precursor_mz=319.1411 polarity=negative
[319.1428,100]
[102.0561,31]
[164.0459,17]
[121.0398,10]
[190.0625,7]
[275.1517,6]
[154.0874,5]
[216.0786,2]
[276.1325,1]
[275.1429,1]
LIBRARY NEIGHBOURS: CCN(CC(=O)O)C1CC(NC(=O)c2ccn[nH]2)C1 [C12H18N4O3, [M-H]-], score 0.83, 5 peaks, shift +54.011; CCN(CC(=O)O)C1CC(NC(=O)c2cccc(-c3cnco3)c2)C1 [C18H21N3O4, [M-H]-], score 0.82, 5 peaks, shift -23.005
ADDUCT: [M-H]-
FORMULA: C15H20N4O4
FRAGMENTS: 275.1517 C14H19N4O2-, 190.0625 C9H8N3O2-, 164.0459 C7H6N3O2-, 154.0874 C8H12NO2-, 121.0398 C6H5N2O-, 102.0561 C4H8NO2-
NEUTRAL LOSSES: CO2 (carbon dioxide) to 275.1517
RDBE: 8
GROUPS: carboxylic acid; amide; tertiary amine; pyridine
SMILES: C1(N(CC)CC(=O)O)CC(NC(=O)c2ccc(C(N)=O)nc2)C1
INSTRUMENT: Bruker timsTOF Pro 2
COLLISION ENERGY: stepped 20/40/60 eV
CCS: 187.1
